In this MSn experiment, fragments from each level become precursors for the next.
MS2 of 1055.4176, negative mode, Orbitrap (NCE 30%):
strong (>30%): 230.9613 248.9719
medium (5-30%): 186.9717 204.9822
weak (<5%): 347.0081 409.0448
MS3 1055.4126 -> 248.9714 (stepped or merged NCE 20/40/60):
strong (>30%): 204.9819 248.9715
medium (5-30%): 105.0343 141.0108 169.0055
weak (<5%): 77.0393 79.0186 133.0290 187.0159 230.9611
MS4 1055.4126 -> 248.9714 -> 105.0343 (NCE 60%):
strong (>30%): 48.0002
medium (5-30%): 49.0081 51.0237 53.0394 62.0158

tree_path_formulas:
C52H73Cl2O18- -(C43H66O14)-> C9H7Cl2O4-
Which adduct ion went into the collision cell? [M-H]-
Deduce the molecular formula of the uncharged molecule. C52H74Cl2O18
Which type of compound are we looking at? Phenylpropanoids and polyketides > Macrolides and analogues
Pathway/superclass/class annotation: Polyketides > Macrolides > Ansa macrolides
Structure, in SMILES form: CCc1c(Cl)c(O)c(Cl)c(O)c1C(=O)OC1C(C)OC(OCC2=CC=CCC(O)C(C)=CC(CC)C(OC3OC(C)(C)C(OC(=O)C(C)C)C(O)C3O)C(C)=CC(C)=CCC(C(C)O)OC2=O)C(OC)C1O
Identity: Fidaxomicin
In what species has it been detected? Dactylosporangium aurantiacum, Actinoplanes deccanensis
